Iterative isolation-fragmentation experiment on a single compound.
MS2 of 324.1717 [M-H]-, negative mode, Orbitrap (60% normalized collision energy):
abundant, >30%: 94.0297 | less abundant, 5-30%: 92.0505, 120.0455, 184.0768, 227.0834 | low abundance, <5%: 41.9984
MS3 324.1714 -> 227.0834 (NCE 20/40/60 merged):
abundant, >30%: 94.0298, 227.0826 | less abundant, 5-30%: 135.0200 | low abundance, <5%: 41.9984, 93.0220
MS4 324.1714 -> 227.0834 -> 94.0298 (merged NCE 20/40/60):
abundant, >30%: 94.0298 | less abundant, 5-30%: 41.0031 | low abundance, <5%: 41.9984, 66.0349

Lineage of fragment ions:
C19H22N3O2- -(C6H11N)-> C13H11N2O2- -(C8H7NO)-> C5H4NO-
Question: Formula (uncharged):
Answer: C19H23N3O2
Question: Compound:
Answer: N-BENZYL-6-OXO-1-[2-(PYRROLIDIN-1-YL)ETHYL]-1,6-DIHYDROPYRIDINE-3-CARBOXAMIDE
Question: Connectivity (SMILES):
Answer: O=C(NCc1ccccc1)c1ccc(=O)n(CCN2CCCC2)c1
